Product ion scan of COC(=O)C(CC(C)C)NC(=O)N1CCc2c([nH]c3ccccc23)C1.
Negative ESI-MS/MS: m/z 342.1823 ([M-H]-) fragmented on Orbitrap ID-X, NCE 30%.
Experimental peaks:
171.0914[999] (C11H11N2-),310.1540[778] (C18H20N3O2-),169.0758[550] (C11H9N2-),224.0811[498] (C13H10N3O-),142.0650[447] (C10H8N-),274.1255[271],41.9979[210] (CNO-),282.1588[126] (C17H20N3O-),267.1484[115] (C17H19N2O-),155.0812[112] (C7H11N2O2-),153.0661[104] (C7H9N2O2-)
